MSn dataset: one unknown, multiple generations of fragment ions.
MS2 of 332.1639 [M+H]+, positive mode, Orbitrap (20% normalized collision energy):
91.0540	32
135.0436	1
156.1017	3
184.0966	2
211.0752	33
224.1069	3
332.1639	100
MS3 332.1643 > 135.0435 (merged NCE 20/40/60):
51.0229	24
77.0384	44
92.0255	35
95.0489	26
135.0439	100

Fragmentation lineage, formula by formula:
C22H22NO2+ -(C14H15N)-> C8H7O2+
formula: C22H21NO2
smiles: CN(Cc1ccccc1)C(=O)c1ccc(OCc2ccccc2)cc1
